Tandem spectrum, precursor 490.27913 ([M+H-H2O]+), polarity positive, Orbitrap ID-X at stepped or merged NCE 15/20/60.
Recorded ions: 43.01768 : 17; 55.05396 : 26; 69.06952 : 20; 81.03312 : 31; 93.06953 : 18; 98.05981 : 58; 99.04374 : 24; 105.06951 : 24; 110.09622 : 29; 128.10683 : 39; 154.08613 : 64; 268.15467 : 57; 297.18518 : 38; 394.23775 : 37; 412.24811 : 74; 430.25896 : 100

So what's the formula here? C27H41NO8
Predicted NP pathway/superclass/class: Fatty acids; Fatty amides
Structure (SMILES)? CC(=O)OC(C)C=CC(=O)NC1CC(C)C(CC=C(C)C=CC2OC(C)(O)CC3(CO3)C2O)OC1C
